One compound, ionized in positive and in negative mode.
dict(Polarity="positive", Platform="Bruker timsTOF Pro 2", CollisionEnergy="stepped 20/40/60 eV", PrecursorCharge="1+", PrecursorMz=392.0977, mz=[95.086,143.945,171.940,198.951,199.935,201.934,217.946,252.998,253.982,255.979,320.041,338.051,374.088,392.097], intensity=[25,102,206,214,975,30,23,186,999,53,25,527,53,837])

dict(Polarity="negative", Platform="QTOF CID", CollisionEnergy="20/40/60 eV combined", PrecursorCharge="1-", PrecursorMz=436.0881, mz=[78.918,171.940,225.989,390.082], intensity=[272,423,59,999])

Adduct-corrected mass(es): 391.0904 from 392.0977 as [M+H]+, 391.0899 from 436.0881 as [M+HCOO]-.
What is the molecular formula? C18H22BrN3O2
Assign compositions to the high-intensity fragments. from the [M+H]+ precursor, 338.051 C14H17BrN3O2+; 253.982 C10H9BrNO2+; 199.935 C6H3BrNO2+; 198.951 C6H4BrN2O+; 171.940 C5H3BrNO+
What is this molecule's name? 5-bromo-N-[(4-cyanocyclohexyl)methyl]-2-(cyclopropylmethoxy)pyridine-3-carboxamide
Annotated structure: N#CC1CCC(CNC(=O)c2cc(Br)cnc2OCC2CC2)CC1
